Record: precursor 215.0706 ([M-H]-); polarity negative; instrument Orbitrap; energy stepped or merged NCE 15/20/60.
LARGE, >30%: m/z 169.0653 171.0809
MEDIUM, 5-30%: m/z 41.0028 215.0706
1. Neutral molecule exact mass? 216.0786
2. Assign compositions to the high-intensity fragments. 171.0809 C12H11O-; 169.0653 C12H9O-; 41.0028 C2HO-
3. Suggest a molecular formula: C13H12O3
4. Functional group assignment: carboxylic acid; alcohol; benzene ring
5. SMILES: CC(O)(C(=O)O)c1cccc2ccccc12
